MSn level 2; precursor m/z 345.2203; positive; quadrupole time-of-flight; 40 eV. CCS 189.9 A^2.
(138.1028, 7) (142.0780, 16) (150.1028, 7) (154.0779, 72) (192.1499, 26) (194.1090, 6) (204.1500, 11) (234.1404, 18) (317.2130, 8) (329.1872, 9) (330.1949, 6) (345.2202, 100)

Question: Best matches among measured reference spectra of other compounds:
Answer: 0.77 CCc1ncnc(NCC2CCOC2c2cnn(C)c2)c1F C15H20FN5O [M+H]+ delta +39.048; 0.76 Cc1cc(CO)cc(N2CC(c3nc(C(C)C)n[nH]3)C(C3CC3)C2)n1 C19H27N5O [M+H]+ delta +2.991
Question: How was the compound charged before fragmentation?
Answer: [M+H]+
Question: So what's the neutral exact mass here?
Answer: 344.2125
Question: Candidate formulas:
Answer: C18H25FN6 (+1.6 ppm), C12H30ClFN6O2 (+8.0 ppm), C18H30F2N2S (+9.4 ppm); 27 CHNOPSFCl formulas within 10 ppm
Question: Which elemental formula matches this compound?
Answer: C18H25FN6
Question: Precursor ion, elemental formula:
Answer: C18H26FN6+
Question: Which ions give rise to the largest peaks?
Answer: 234.1404 C13H17FN3+; 192.1499 C11H18N3+; 154.0779 C7H9FN3+
Question: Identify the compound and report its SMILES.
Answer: CCc1ncnc(N2CC(c3nc(C(C)C)n[nH]3)C(C3CC3)C2)c1F
